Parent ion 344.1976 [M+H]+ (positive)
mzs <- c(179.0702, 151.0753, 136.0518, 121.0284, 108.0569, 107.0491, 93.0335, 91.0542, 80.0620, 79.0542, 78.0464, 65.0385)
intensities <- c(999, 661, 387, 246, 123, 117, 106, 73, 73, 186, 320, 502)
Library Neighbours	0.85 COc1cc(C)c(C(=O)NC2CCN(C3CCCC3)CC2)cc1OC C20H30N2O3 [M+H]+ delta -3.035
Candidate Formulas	C12H25N9OS (+0.1 ppm), C19H25N3O3 (+2.1 ppm), C17H30NO4P (-2.7 ppm), C17H27F2N3S (+2.8 ppm), C14H26ClN7O (+4.6 ppm); 20 CHNOPSFCl formulas within 5 ppm
Formula	C19H25N3O3
Fragments	179.0702 C10H11O3+; 151.0753 C9H11O2+; 136.0518 C8H8O2+; 108.0569 C7H8O+; 107.0491 C7H7O+
Smiles	COc1cc(C)c(C(=O)N2CCCC2c2c(C)n[nH]c2C)cc1OC
Instrument	Orbitrap ID-X, MSn scans merged into one pseudo-MS2
Collision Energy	NCE 20/30/40/60 merged
